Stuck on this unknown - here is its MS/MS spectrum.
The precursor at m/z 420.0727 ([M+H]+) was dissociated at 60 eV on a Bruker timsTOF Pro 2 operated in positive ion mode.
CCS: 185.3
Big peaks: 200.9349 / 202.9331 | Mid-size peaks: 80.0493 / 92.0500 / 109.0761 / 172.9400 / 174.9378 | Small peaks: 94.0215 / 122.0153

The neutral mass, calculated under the [M+H]+ assumption, is 420.0727 - 1.0073 = 419.0654 Da.
Elemental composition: C19H19BrFN3O2, +2.3 ppm, RDBE 11.
Annotated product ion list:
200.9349 C7H3BrFO+, loss of C12H17N3O
172.9400 C6H3BrF+, loss of C13H17N3O2
109.0761 C6H9N2+, loss of C13H11BrFNO2
94.0215 C6H3F+, loss of C13H17BrN3O2
92.0500 C6H6N+, loss of C13H14BrFN2O2
80.0493 C5H6N+, loss of C14H14BrFN2O2
The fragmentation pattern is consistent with O=C(NCc1cccnc1)C1CCN(C(=O)c2ccc(Br)cc2F)CC1, formula C19H19BrFN3O2.
